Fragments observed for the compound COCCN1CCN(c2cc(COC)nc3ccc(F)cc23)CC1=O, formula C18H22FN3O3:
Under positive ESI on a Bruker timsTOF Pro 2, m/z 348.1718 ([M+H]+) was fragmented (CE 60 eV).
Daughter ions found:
Abundant, >30%: 133.0454 134.0408 140.0498 158.0407 160.0563 187.0672 201.0824 213.0825
Less abundant, 5-30%: 174.0705 185.0614 186.0635 188.0751 199.0672 200.0744 215.0972 227.0971 228.0955
Collision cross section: 182.5
